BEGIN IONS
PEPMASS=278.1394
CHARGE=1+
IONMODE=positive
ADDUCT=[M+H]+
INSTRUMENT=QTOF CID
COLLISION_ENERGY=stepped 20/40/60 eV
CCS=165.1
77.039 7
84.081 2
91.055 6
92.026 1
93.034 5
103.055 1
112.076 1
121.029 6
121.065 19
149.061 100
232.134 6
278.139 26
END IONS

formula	C15H19NO4
groups	carboxylic acid; amide; benzene ring; pyrrolidine
smiles	C1(C)(C(=O)O)CCN(C(=O)c2cccc(OCC)c2)C1
